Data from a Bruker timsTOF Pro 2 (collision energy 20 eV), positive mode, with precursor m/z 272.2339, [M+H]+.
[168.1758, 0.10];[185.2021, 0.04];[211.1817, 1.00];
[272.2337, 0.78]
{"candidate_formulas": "C14H29N3O2 (+2.4 ppm)", "formula": "C14H29N3O2", "precursor_ion": "C14H30N3O2+", "fragments": "211.1817 C12H23N2O+, 185.2021 C11H25N2+, 168.1758 C11H22N+", "groups": "alcohol; tertiary amine; urea; piperidine", "smiles": "C1CN(CCC(C)C)CCC1CNC(=O)NCCO"}
